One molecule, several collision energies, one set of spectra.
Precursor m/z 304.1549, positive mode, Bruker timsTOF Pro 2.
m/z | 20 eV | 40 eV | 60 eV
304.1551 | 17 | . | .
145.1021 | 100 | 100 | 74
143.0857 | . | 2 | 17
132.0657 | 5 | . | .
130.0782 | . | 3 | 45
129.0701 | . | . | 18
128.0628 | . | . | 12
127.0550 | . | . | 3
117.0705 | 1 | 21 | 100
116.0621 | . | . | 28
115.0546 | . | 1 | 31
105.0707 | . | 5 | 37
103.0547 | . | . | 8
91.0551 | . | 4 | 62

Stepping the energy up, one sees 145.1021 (C11H13+) lose its lead to 117.0705 (C9H9+).
1. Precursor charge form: [M+H]+
2. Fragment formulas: 145.1021 C11H13+, 143.0857 C11H11+, 130.0782 C10H10+, 129.0701 C10H9+, 128.0628 C10H8+, 117.0705 C9H9+, 116.0621 C9H8+, 115.0546 C9H7+
3. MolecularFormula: C17H21NO4
4. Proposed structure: CC1(C(=O)N2CCOC(C(=O)O)C2)CCCc2ccccc21
